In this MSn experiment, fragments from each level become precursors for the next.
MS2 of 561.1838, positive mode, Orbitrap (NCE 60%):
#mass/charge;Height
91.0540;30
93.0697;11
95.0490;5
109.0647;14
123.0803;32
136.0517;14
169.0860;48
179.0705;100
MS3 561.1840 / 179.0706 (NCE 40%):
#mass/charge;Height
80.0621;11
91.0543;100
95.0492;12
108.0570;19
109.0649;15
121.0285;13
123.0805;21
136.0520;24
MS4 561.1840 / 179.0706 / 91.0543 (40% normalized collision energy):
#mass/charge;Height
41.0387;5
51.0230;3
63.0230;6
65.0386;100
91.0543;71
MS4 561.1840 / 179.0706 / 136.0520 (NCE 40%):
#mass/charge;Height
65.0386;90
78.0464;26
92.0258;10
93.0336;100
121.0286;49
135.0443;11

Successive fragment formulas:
C26H33N4O6S2+, minus C16H22N4O3S2 gives C10H11O3+, minus C3H4O3 gives C7H7+
C26H33N4O6S2+, minus C16H22N4O3S2 gives C10H11O3+, minus C2H3O gives C8H8O2+
1. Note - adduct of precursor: [M+H]+
2. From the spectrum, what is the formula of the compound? C26H32N4O6S2
3. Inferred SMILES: CCNS(=O)(=O)NC(=O)c1csc(CN(CCCc2ccccc2)C(=O)c2cc(OC)c(C)c(OC)c2)n1
